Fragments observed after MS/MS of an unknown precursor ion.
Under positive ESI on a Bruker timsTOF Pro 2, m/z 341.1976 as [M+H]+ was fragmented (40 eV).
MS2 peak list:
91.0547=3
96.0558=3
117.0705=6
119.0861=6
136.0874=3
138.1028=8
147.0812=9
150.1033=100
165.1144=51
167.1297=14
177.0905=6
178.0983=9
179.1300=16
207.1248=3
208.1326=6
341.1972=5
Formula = C19H24N4O2
Smiles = O=C(COc1ccc2c(c1)CCC2)NCc1nnc2n1CCCCC2
